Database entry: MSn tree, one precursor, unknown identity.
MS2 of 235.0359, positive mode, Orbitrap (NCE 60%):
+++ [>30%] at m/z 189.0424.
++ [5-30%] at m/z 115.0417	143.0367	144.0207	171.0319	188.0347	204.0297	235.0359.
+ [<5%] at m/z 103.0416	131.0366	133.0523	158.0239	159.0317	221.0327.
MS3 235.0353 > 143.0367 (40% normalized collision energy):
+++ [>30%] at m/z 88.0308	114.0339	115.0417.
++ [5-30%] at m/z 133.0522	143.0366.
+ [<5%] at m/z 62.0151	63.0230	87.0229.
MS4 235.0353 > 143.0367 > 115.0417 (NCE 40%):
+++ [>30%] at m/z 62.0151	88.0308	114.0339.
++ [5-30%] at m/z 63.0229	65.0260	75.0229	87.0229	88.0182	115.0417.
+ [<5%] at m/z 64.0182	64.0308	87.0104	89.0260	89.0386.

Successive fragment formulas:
C10H7N2O5+ -(CH2NO4)-> C9H5NO+ -(CO)-> C8H5N+
Adduct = [M+H]+
Formula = C10H6N2O5
Class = Quinolines and derivatives / Quinoline carboxylic acids
Smiles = [O-][N+](=O)c1cccc2c(=O)c(C(=O)O)c[nH]c12
